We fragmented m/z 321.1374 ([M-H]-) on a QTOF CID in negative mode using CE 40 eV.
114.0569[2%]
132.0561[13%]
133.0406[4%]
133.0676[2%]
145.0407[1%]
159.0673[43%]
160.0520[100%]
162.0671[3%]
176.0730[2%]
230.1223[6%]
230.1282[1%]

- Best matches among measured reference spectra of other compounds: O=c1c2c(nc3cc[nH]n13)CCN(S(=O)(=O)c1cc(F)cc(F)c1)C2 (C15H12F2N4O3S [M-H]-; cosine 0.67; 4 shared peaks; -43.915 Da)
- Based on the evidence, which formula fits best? C18H18N4O2
- Give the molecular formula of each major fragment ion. 160.0520 C8H6N3O-
- Predicted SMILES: Cc1ccccc1CNC(=O)COc1cccc(-n2cncn2)c1
